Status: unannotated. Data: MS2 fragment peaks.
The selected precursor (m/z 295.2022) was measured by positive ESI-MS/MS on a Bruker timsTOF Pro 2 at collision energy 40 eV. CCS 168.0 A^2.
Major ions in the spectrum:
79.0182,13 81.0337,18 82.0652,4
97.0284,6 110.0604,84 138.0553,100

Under [M+H]+, neutral M equals 295.2022 - 1.0073 = 294.1949 Da.
My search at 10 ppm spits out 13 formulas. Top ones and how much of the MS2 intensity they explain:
C16H26N2O3 +2.0 ppm, 100%
C11H27ClN6O +4.9 ppm, 47%
C14H23FN6 -6.5 ppm, 53%
Flag: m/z 138.0553 has no C14H23FN6-derived formula; C16H26N2O3 gives C7H8NO2+.
Record: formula C16H26N2O3; mass accuracy +2.0 ppm; RDBE 5; chosen by fragment support.
Reading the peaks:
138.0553 C7H8NO2+, loss of C9H19NO
110.0604 C6H8NO+, loss of C10H19NO2
97.0284 C5H5O2+, loss of C11H22N2O
81.0337 C5H5O+, loss of C11H22N2O2
79.0182 C5H3O+, loss of C11H24N2O2
Observed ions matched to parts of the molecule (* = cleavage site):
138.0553 *Cc1ccc(C(=O)NC)o1
110.0604 *c1ccc(CN(*)C)o1
97.0284 *C(=O)c1ccc(*)o1
81.0337 *Cc1ccc(*)o1
ID: CN(Cc1ccc(C(=O)NC)o1)CC1(O)CCC(C)CC1  FORMULA: C16H26N2O3
Remember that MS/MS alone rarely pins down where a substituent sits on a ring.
